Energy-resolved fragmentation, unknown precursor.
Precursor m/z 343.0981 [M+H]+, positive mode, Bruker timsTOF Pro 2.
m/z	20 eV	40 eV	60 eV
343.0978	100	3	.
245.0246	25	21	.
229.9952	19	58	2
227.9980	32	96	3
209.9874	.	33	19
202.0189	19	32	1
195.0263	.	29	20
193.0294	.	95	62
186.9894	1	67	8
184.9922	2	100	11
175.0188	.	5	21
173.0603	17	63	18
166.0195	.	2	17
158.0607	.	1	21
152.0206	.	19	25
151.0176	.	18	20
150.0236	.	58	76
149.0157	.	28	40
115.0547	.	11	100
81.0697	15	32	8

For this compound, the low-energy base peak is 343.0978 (C16H21Cl2N2O2+) and the high-energy base peak is 115.0547 (C9H7+).
State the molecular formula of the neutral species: C16H20Cl2N2O2. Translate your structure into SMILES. O=C(NC1CCCOCC1)N1CCc2c(Cl)cc(Cl)cc2C1. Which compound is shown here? 5,7-dichloro-N-(oxepan-4-yl)-1,2,3,4-tetrahydroisoquinoline-2-carboxamide.
